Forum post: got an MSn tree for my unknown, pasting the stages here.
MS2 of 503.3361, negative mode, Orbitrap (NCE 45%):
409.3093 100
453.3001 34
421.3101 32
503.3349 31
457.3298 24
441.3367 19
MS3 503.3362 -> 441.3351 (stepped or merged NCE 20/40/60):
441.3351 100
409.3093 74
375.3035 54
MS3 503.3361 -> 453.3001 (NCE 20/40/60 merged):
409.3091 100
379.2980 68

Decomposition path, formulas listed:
C30H47O6- -(CH2O3)-> C29H45O3-
C30H47O6- -(CH6O2)-> C29H41O4-
{"adduct": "[M-H]-", "formula": "C30H48O6", "name": "arjungenin", "smiles": "CC1(C)CCC2(C(=O)O)CCC3(C)C(=CCC4C5(C)CC(O)C(O)C(C)(CO)C5CCC43C)C2C1O"}
